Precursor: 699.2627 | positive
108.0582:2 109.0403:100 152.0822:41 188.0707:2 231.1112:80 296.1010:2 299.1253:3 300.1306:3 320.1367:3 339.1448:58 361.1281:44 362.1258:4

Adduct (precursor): [2M+Na]+
Proposed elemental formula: C16H17F3N4O
Annotated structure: Cc1ncc(C(=O)N2CCN(c3cccc(C(F)(F)F)c3)CC2)[nH]1
Instrument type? Bruker timsTOF Pro 2
CE: 60 eV
CCS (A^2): 260.8
